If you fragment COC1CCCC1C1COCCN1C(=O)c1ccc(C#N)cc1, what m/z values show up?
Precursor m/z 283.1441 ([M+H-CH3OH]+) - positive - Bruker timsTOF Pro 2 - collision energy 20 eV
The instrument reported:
93.071/0.029 C7H9+;
130.029/0.366 C8H4NO+;
136.112/0.025 C9H14N+;
149.096/0.023 C10H13O+;
173.071/0.304 C10H9N2O+;
191.081/0.033 C10H11N2O2+;
215.082/0.433 C12H11N2O2+;
283.144/1.000 C17H19N2O2+
CCS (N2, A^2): 176.0
